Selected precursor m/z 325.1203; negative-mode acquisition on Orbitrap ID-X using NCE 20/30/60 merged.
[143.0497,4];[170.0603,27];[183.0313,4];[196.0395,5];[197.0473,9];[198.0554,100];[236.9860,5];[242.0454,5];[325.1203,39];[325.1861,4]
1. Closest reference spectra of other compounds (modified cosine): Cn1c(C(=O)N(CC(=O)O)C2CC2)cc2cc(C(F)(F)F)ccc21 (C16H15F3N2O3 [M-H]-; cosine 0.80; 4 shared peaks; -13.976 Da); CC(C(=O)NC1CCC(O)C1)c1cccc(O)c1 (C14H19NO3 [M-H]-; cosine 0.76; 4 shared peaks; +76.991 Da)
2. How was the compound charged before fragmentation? [M-H]-
3. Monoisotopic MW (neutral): 326.1267
4. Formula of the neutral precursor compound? C18H18N2O4
5. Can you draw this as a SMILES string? Cn1c(C(=O)NCC2CCCO2)cc2c(=O)oc3ccccc3c21
6. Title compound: 1-METHYL-4-OXO-N-[(OXOLAN-2-YL)METHYL]-1H,4H-CHROMENO[4,3-B]PYRROLE-2-CARBOXAMIDE
